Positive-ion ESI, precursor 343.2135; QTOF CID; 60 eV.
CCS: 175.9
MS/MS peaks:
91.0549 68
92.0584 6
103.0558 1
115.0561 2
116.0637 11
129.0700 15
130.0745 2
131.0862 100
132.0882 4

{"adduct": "[M+H]+", "neutral_mass": "342.2056", "precursor_ion": "C19H27N4O2+", "fragments": "131.0862 C10H11+; 129.0700 C10H9+; 116.0637 C9H8+; 91.0549 C7H7+", "formula": "C19H26N4O2", "smiles": "CN(C)Cc1nc(C(C)(C)NC(=O)C2CCCc3ccccc32)no1", "name": "N-(2-{5-[(dimethylamino)methyl]-1,2,4-oxadiazol-3-yl}propan-2-yl)-1,2,3,4-tetrahydronaphthalene-1-carboxamide"}
